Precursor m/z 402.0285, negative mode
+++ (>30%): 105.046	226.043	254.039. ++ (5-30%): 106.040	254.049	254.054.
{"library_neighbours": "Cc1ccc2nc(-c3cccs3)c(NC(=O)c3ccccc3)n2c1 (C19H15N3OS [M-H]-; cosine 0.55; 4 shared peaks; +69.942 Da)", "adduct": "[M-H]-", "neutral_mass": "403.0358", "formula": "C19H12ClF2N3OS", "fragments": "254.054 C14H6F2N3-, 254.039 C13H8N3OS-", "smiles": "Cc1ccn2c(NC(=O)c3cc(F)c(F)cc3Cl)c(-c3cccs3)nc2c1", "instrument": "Bruker timsTOF Pro 2", "collision_energy": "60 eV", "ccs": "190.4"}
